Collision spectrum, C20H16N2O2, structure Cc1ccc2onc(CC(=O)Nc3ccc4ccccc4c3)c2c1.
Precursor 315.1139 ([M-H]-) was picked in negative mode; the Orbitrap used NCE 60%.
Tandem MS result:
65.9980 2
116.0499 16
132.0446 14
142.0654 8
145.0524 8
146.0603 100
172.0393 3
